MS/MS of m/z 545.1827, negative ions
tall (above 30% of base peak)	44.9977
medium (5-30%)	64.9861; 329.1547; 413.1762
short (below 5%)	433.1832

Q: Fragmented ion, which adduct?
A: [M+HCOO]-
Q: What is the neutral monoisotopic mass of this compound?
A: 500.1844
Q: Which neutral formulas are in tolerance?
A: C25H31F3O5S (+0.1 ppm), C22H29F5O7 (+2.3 ppm), C24H30F2O9 (-2.6 ppm); 187 CHNOPSFCl formulas within 5 ppm
Q: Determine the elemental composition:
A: C25H31F3O5S
Q: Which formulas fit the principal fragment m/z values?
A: 413.1762 C22H28F3O2S-; 64.9861 CH2FS-; 44.9977 CHO2-
Q: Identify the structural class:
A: Steroids and steroid derivatives / Steroid esters
Q: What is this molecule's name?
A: Fluticasone propionate
Q: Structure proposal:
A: CCC(=O)OC1(C(=O)SCF)C(C)CC2C3CC(F)C4=CC(=O)C=CC4(C)C3(F)C(O)CC21C
Q: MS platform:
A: Orbitrap ID-X
Q: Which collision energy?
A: NCE 20
